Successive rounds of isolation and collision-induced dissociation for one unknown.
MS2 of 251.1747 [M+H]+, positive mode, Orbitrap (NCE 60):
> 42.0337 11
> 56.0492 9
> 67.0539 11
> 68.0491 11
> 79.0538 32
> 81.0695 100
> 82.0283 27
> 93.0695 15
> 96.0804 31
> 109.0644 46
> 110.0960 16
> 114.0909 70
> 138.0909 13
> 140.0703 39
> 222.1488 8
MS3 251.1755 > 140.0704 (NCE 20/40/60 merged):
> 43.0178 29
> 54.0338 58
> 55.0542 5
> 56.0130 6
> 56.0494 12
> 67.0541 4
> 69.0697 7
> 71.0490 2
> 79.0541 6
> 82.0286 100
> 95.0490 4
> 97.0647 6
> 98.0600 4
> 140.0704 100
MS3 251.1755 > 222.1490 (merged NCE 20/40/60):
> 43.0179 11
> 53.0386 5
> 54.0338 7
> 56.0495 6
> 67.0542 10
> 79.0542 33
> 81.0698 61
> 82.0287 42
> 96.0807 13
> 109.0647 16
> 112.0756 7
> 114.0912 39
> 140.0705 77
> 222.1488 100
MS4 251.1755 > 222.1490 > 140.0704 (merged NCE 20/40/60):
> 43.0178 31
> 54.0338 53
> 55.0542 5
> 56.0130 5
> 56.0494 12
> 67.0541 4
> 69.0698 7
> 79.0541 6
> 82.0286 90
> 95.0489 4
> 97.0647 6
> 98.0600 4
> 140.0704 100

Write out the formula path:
C14H23N2O2+ -(C7H13N)-> C7H10NO2+
C14H23N2O2+ -(CH3N)-> C13H20NO2+ -(C6H10)-> C7H10NO2+
- Which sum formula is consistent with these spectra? C14H22N2O2
- Canonical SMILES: C1C(C(=O)N2CC3CCC(C2)O3)C12CCNCC2
